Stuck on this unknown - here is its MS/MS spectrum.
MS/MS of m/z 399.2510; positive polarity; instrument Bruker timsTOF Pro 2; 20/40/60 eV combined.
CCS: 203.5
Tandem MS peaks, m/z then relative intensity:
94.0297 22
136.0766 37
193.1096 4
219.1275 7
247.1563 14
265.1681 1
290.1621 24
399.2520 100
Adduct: [M+H]+
Formula: C21H30N6O2
Groups: amide; aniline nitrogen; piperidine; morpholine; pyrimidine
Name: N-{1-[6-(morpholin-4-yl)pyrimidin-4-yl]piperidin-3-yl}-1-(propan-2-yl)-1H-pyrrole-2-carboxamide
Smiles: c1(N2CCOCC2)cc(N2CCCC(NC(=O)c3cccn3C(C)C)C2)ncn1
